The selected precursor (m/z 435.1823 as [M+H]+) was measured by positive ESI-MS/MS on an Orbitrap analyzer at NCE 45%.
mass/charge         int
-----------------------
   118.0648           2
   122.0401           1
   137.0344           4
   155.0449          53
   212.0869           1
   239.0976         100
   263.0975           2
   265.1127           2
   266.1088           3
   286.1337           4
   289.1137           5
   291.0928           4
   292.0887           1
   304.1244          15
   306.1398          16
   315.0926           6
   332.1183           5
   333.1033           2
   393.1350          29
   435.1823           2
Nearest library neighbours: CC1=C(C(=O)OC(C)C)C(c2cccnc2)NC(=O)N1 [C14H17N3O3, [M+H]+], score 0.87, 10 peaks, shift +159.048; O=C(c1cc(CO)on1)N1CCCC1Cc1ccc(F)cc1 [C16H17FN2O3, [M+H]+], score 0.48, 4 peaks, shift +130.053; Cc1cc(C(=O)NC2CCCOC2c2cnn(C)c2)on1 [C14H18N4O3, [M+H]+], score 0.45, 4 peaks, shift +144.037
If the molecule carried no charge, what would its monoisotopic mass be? 434.1754
Based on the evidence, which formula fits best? C24H23FN4O3
Molecular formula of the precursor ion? C24H24FN4O3+
Which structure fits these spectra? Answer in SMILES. CC1=C(C(=O)OC(C)C)C(c2cn(-c3ccccc3)nc2-c2ccc(F)cc2)NC(=O)N1
